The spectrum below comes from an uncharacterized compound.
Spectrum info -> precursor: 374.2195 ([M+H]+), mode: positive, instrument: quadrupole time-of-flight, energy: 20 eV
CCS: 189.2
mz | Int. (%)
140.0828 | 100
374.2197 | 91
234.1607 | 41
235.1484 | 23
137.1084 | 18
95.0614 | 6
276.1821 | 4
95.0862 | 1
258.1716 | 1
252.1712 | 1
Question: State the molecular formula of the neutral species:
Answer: C19H27N5O3
Question: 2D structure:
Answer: Cc1cnn(CC(=O)NC2(c3noc(C4CCOC4)n3)CCCCCC2)c1
Question: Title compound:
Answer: 2-(4-methyl-1H-pyrazol-1-yl)-N-{1-[5-(oxolan-3-yl)-1,2,4-oxadiazol-3-yl]cycloheptyl}acetamide
